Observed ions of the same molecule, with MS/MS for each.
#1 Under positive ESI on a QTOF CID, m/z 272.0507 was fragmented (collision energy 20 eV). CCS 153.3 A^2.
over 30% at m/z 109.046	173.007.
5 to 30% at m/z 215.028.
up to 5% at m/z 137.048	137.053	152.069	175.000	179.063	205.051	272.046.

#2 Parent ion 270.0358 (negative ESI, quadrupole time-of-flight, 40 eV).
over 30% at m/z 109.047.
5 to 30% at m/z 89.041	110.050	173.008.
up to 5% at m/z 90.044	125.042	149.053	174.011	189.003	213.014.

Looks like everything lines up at 271.0434 from 272.0507 as [M+H]+; 271.0431 from 270.0358 as [M-H]- neutral.
1. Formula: C10H10FN3O3S
2. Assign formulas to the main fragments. from the [M+H]+ precursor, 173.007 C7H6FO2S+; 109.046 C7H6F+
3. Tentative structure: Cc1nonc1NS(=O)(=O)c1cccc(F)c1C
